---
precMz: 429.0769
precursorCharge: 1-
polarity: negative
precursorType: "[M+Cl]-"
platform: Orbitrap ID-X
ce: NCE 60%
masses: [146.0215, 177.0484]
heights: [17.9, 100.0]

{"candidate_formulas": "C18H17F3N4OS (0.0 ppm), C9H24Cl2N8O3S (+1.5 ppm), C15H15F5N4O3 (+2.7 ppm), C15H24ClF4O3P (-3.2 ppm), C23H22O2S2 (+3.5 ppm); 93 CHNOPSFCl formulas within 5 ppm", "formula": "C18H17F3N4OS", "precursor_ion": "C18H17ClF3N4OS-", "groups": "amide, pyridine, thiophene, pyrazole, trifluoromethyl", "smiles": "Cc1c(-c2ccsc2)c(C)nn1CCNC(=O)c1ccc(C(F)(F)F)nc1"}
